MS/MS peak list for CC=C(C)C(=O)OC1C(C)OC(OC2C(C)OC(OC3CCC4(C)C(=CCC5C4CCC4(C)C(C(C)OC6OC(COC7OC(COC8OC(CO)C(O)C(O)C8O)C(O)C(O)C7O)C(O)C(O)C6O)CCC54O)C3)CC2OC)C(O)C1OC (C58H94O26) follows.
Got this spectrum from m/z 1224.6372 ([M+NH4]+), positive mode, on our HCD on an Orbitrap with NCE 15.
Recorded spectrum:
strong (>30%): 355.1756 [C18H27O7+] 325.1134 [C12H21O10+] 299.2376 243.1229 [C12H19O5+] 179.0551 [C6H11O6+]
medium (5-30%): 487.1658 [C18H31O15+] 479.3018 [C27H43O7+] 341.1089 [C12H21O11+] 301.2527 283.2427 281.2272 163.0603 [C6H11O5+]
